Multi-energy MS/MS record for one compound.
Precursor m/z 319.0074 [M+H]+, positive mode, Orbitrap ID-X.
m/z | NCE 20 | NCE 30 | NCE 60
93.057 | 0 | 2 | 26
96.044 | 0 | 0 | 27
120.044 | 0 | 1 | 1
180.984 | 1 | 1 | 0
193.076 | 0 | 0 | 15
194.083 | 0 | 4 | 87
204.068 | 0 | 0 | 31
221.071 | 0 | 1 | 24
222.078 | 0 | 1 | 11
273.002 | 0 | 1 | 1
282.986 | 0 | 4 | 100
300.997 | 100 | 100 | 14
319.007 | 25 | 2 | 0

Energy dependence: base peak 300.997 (C14H10BrN2O+) at low CE -> 282.986 (C14H8BrN2+) at high CE.
{"formula": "C14H11BrN2O2", "class": "Indolines", "smiles": "O=C1Nc2ccc(Br)cc2C1(O)Cc1ccccn1"}
